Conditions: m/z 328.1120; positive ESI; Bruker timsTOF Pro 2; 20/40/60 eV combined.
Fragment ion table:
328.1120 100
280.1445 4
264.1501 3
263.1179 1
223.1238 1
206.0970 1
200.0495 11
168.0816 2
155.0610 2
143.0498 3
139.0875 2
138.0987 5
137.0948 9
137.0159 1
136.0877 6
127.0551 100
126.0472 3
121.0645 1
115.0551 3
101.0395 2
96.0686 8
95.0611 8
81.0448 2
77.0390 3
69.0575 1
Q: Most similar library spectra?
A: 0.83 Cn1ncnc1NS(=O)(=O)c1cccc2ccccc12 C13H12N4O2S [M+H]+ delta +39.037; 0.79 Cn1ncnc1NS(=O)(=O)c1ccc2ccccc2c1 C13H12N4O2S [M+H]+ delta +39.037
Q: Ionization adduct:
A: [M+H]+
Q: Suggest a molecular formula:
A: C17H17N3O2S
Q: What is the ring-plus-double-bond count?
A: 11
Q: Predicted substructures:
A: sulfonamide; benzene ring; pyrimidine
Q: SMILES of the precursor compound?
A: CCc1cc(NS(=O)(=O)c2cccc3ccccc23)nc(C)n1
